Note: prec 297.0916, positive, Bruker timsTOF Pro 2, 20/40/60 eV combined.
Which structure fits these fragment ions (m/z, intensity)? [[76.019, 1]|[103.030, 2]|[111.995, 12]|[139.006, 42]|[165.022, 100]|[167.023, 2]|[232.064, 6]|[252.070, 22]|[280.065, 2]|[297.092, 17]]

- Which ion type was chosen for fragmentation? [M+H]+
- Anyone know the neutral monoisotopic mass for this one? 296.0840
- Ion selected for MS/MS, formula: C13H15ClFN4O+
- Product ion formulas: 252.070 C12H12ClFN3+; 232.064 C12H11ClN3+; 165.022 C8H6ClN2+
- Assignment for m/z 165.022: C8H6ClN2+
- Which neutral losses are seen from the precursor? CH3NO (formamide (or NH3 + CO)) to 252.070
- What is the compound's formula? C13H14ClFN4O
- how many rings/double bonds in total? 8
- Structural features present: amide, tertiary amine, pyridine, pyrrolidine, imidazole, aryl chloride
- Proposed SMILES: NC(=O)C1CC(F)CN1Cc1cn2cc(Cl)ccc2n1
